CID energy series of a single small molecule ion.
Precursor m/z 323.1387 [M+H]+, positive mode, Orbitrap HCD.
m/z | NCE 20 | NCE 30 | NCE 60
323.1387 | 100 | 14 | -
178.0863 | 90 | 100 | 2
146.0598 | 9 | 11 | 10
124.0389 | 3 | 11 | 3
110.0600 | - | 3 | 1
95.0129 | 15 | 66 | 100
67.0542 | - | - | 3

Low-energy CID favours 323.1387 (C19H19N2O3+), whereas high-energy CID favours 95.0129 (C5H3O2+).
Fragment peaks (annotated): 178.0863 C10H12NO2+; 146.0598 C9H8NO+; 124.0389 C6H6NO2+; 95.0129 C5H3O2+. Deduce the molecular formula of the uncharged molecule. C19H18N2O3. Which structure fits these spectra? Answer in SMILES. O=C(c1ccoc1)N1CCC(Oc2cccc3cccnc23)CC1.
